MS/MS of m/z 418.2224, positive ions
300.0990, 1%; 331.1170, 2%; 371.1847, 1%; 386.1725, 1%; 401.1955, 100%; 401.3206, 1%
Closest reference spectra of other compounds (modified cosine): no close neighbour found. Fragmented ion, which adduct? [M+NH4]+. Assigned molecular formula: C23H28O6. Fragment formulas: 401.1955 C23H29O6+. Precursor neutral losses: H3N (ammonia from the adduct) to 401.1955. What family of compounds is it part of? Hydrolyzable tannins. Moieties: methoxy, benzene ring. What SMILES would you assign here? COc1cc2c(c(OC)c1OC)-c1c(cc3c(c1OC)OCO3)CC(C)C(C)C2. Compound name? Schisandrin B. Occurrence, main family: Schisandraceae. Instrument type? Orbitrap ID-X. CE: 15% (normalized).
